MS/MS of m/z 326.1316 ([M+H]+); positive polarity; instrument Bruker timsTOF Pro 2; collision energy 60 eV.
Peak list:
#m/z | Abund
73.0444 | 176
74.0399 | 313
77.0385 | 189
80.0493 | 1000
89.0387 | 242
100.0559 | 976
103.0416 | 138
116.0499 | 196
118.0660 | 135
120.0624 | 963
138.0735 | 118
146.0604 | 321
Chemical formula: C15H17F2N3O3
Hydrogen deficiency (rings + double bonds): 8
Proposed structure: COc1cc(CNC(=O)N2CC(F)(F)CC2CO)ccc1C#N
